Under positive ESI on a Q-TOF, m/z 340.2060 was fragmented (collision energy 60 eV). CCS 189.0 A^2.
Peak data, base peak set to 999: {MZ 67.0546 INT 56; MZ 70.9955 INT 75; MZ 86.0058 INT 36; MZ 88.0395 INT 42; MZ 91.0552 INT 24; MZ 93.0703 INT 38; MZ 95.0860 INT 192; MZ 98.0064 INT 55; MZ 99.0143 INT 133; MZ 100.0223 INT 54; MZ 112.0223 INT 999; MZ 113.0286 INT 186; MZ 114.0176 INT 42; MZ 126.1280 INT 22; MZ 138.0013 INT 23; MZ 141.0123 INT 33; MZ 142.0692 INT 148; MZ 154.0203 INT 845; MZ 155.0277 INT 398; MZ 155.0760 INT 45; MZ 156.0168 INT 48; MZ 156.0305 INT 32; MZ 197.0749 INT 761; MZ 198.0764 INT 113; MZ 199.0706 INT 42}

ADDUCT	[M+H]+
NEUTRAL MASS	339.1980
FORMULA	C17H29N3O2S
GROUPS	alcohol, urea, thiazole
SMILES	CC(C)Cc1ncc(CNC(=O)N(C)CC2CCCCC2O)s1
